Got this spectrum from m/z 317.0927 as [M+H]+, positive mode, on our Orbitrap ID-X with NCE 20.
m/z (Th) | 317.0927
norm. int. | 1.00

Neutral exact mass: 316.0857. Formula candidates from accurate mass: C14H15F3N2OS (-0.9 ppm), C13H18Cl2N4O (-1.1 ppm), C12H22Cl2O5 (+3.1 ppm), C11H16N4O5S (+4.1 ppm), C11H16F4N2O2S (-4.5 ppm); 35 CHNOPSFCl formulas within 5 ppm. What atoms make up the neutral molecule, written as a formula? C14H15F3N2OS.
